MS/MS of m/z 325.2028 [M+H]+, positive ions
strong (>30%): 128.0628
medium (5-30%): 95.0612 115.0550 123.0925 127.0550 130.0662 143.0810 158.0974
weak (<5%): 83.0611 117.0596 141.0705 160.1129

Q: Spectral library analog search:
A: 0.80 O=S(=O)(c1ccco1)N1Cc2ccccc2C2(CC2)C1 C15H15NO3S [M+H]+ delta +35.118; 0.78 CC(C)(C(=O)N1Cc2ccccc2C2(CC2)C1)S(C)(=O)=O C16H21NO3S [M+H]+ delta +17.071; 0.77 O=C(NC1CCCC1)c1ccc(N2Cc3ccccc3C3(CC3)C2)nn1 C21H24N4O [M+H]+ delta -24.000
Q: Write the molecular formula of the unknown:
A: C19H24N4O
Q: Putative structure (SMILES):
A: Cc1cc(CC(C)NC(=O)N2Cc3ccccc3C3(CC3)C2)n[nH]1
Q: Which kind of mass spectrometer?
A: Bruker timsTOF Pro 2
Q: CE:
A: 60 eV
Q: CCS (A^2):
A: 183.9
